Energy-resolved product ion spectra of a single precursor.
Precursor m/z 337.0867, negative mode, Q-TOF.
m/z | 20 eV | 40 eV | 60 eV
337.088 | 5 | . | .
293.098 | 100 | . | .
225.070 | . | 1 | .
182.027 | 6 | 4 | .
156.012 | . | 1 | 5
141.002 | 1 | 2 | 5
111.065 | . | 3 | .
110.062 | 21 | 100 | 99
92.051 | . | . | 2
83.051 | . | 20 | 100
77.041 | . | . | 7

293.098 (C14H17N2O3S-) dominates at low energy and 83.051 (C5H7O-) at high energy.
Question: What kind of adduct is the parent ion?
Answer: [M-H]-
Question: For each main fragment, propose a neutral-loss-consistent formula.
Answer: 293.098 C14H17N2O3S-; 110.062 C6H8NO-; 83.051 C5H7O-
Question: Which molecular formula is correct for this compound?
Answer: C15H18N2O5S
Question: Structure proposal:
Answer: O=C(O)C1(C(=O)N2CCN(S(=O)(=O)c3ccccc3)CC2)CC1
